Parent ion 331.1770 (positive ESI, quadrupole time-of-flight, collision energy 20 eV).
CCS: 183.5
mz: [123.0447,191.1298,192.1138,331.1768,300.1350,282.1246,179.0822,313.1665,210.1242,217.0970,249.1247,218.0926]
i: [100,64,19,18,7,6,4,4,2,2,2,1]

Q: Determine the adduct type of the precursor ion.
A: [M+H]+
Q: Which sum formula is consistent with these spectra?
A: C17H22N4O3
Q: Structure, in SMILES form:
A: Cc1cc(C(=O)NC2CCC(=O)N(C)C2c2ccnn2C)c(C)o1
